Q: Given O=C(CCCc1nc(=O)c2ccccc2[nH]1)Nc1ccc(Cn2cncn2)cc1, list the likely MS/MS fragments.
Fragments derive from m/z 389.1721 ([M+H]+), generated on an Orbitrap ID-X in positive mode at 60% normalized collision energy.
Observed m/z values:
strong (>30%): 106.0647 187.0864
medium (5-30%): 215.0817
weak (<5%): 173.0710
